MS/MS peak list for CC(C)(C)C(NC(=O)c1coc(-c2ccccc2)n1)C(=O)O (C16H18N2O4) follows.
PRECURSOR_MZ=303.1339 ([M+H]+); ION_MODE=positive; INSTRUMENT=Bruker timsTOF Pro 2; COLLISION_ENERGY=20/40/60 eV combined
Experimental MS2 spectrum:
89.039 15
116.050 77 C8H6N+
144.045 23 C9H6NO+
172.040 79 C10H6NO2+
189.067 53 C10H9N2O2+
190.062 9
257.129 100 C15H17N2O2+
